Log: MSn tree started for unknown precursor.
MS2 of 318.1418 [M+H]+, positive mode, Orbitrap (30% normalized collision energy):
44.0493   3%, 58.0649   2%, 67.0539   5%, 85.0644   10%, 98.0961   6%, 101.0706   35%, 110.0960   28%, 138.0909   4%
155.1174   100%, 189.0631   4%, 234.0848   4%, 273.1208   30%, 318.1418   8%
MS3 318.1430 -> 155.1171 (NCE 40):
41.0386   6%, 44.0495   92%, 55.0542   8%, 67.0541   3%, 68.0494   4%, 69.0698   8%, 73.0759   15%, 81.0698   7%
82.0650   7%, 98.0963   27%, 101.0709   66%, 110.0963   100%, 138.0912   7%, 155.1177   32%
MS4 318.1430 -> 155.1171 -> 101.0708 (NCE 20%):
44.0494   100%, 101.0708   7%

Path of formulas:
C14H19F3N3O2+ -(C6H4F3NO)-> C8H15N2O+ -(C4H6)-> C4H9N2O+
formula: C14H18F3N3O2
smiles: NC(=O)CN1CCCC(COc2ncccc2C(F)(F)F)C1
